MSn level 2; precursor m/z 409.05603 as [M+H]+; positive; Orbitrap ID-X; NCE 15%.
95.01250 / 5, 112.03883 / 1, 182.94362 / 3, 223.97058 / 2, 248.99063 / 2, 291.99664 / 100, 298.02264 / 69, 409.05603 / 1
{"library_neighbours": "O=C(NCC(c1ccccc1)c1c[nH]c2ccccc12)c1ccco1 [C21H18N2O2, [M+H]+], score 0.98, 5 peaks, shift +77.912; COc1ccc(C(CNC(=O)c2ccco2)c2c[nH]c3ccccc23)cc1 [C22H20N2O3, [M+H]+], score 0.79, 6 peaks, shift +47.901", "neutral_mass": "408.0473", "formula": "C21H17BrN2O2", "fragments": "298.02264 C16H13BrN+, 291.99664 C13H11BrNO2+, 95.01250 C5H3O2+", "smiles": "O=C(NCC(c1ccc(Br)cc1)c1c[nH]c2ccccc12)c1ccco1"}
